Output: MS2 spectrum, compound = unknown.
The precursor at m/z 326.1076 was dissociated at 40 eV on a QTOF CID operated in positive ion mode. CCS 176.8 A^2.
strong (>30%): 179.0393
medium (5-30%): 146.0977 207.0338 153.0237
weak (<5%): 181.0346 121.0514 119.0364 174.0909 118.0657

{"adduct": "[M+H]+", "neutral_mass": "325.0997", "precursor_ion": "C16H16N5OS+", "fragments": "207.0338 C8H7N4OS+; 179.0393 C7H7N4S+; 153.0237 C5H5N4S+; 146.0977 C10H12N+; 121.0514 C5H5N4+", "formula": "C16H15N5OS", "rdbe": "12", "groups": "amide, thioether, benzene ring, imidazole, pyrimidine", "smiles": "C1CN(C(=O)C(C)Sc2ncnc3[nH]cnc23)c2ccccc21"}
